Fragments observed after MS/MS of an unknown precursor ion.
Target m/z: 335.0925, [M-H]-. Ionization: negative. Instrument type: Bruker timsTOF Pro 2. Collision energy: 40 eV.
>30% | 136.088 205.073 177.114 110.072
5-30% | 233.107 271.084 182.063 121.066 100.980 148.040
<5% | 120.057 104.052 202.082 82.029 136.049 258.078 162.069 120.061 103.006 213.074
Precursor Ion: C15H16ClN4O3-
Formula: C15H17ClN4O3
Smiles: Cc1cc(N2CCCC(NC(=O)c3ccc(Cl)o3)C2=O)n(C)n1
Name: 5-chloro-N-[1-(1,3-dimethyl-1H-pyrazol-5-yl)-2-oxopiperidin-3-yl]furan-2-carboxamide
